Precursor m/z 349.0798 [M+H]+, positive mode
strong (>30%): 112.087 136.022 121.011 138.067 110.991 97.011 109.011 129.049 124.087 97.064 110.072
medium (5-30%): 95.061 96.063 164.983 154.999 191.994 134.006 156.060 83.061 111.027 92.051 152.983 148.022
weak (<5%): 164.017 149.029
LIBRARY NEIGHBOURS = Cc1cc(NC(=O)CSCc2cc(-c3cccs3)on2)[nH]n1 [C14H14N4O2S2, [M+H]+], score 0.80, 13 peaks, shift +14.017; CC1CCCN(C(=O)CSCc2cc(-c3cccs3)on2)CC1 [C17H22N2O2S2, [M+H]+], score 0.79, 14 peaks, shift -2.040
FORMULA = C15H16N4O2S2
FRAGMENTS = 138.067 C6H8N3O+, 136.022 C7H6NS+, 112.087 C5H10N3+
RDBE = 10
SMILES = Cc1cc(NC(=O)CSCc2cc(-c3cccs3)on2)n(C)n1
INSTRUMENT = Bruker timsTOF Pro 2
COLLISION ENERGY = 60 eV
CCS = 178.7
